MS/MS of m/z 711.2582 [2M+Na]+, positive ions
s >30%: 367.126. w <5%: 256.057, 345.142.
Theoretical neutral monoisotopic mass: 344.1348
So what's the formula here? C16H19F3N2O3
Which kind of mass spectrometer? Bruker timsTOF Pro 2
Which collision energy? stepped 20/40/60 eV
CCS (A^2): 234.9
